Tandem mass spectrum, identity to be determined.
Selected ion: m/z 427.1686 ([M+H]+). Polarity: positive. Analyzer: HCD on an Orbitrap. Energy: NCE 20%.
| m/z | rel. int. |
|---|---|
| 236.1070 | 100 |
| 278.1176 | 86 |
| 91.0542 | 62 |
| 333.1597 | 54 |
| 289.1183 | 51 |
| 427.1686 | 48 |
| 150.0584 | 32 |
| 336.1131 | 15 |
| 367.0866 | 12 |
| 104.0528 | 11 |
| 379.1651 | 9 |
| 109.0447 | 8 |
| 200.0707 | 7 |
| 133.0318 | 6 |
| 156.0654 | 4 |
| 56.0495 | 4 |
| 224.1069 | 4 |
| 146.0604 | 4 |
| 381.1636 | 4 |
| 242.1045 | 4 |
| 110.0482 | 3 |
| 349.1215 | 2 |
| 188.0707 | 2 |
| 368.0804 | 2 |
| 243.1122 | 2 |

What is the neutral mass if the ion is [M+H]+? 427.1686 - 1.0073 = 426.1613 Da.
Only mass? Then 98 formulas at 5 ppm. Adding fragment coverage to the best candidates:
C23H26N2O4S 0.0 ppm, 97%
C14H28FN6O4PS -0.3 ppm, 92%
C21H20F2N6O2 -0.6 ppm, 81%
C15H28ClFN6O3S -0.7 ppm, 90%
C13H24F2N8O4S +0.9 ppm, 97%
Candidate C23H26N2O4S preferred (0.0 ppm, RDBE 12); candidates such as C13H24F2N8O4S achieve the same coverage only with more heteroatom kinds.
MS2 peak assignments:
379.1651 C22H23N2O4+, loss of methanethiol (CH4S)
336.1131 C16H20N2O4S+, loss of C7H7
333.1597 C21H21N2O2+, loss of C2H6O2S
289.1183 C15H17N2O4+, loss of C8H10S
278.1176 C18H16NO2+, loss of C5H11NO2S
236.1070 C16H14NO+, loss of C7H13NO3S
150.0584 C5H12NO2S+, loss of C18H15NO2
104.0528 C4H10NS+, loss of C19H17NO4
91.0542 C7H7+, loss of C16H20N2O4S; benzyl/tropylium
Cleavage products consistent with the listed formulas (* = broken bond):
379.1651 *CCC(NC(=O)CCn1ccc2ccc(OCc3ccccc3)cc21)C(=O)O
336.1131 *Oc1ccc2ccn(CCC(=O)NC(CCSC)C(=O)O)c2c1
333.1597 *CCC(*)NC(=O)CCn1ccc2ccc(OCc3ccccc3)cc21
278.1176 *C(=O)CCn1ccc2ccc(OCc3ccccc3)cc21
So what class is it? Amino acids, peptides, and analogues
Confirmed: CSCCC(NC(=O)CCn1ccc2ccc(OCc3ccccc3)cc21)C(=O)O (C23H26N2O4S).
